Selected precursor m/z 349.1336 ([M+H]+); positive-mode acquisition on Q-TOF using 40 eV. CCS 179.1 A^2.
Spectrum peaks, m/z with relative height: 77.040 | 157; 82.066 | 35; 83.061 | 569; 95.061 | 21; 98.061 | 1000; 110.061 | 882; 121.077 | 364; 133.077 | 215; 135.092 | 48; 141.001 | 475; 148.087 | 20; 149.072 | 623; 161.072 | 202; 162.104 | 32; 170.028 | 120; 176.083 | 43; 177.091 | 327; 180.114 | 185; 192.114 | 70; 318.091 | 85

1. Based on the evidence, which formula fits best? C16H20N4O3S
2. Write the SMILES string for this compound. CN1C(=O)CC(CNS(=O)(=O)c2ccccc2)C1c1nccn1C
